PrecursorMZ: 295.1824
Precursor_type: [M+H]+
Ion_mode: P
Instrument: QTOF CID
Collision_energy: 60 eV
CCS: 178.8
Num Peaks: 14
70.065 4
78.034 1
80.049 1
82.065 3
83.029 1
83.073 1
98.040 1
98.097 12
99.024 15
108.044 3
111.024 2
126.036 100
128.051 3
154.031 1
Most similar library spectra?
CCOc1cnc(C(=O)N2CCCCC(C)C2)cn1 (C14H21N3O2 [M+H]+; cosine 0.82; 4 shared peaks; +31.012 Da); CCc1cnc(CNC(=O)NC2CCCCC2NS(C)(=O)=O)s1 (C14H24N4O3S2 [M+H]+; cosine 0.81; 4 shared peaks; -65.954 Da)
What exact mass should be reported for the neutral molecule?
294.1744
Deduce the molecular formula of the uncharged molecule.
C16H23FN2O2
Precursor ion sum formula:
C16H24FN2O2+
Identify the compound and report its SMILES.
CC(C)Oc1ccc(NC(=O)C2CCCNC2C)c(F)c1
